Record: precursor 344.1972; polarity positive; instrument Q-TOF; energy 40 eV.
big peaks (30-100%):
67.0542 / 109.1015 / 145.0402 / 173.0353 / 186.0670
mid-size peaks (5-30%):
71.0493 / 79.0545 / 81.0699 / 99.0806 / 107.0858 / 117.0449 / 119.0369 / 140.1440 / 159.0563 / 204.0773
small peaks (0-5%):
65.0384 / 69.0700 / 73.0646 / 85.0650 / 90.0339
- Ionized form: [M+H]+
- Candidate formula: C19H25N3O3
- Structure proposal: C1C(OC)C(CC)(CC)C1N(C)C(=O)c1n[nH]c2ccccc2c1=O
- What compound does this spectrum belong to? N-(2,2-diethyl-3-methoxycyclobutyl)-N-methyl-4-oxo-1,4-dihydrocinnoline-3-carboxamide
